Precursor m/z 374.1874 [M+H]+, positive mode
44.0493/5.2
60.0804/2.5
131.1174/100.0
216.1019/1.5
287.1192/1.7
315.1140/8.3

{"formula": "C20H24FN3O3", "precursor_ion": "C20H25FN3O3+", "smiles": "c1(Oc2ccccc2F)cccc(CNC(=O)NC(C)C(=O)NCCC)c1", "instrument": "Orbitrap ID-X", "collision_energy": "NCE 15%"}
